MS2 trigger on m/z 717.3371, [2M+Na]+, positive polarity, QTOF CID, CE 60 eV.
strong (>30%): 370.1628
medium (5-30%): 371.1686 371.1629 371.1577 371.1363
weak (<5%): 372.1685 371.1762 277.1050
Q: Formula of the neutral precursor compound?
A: C20H21N5O
Q: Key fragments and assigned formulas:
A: 370.1628 C20H21N5NaO+
Q: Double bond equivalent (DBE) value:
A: 13
Q: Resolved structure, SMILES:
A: Cc1cccc(C(=O)Nc2cccc(-c3nnc4n3CCCCC4)c2)n1
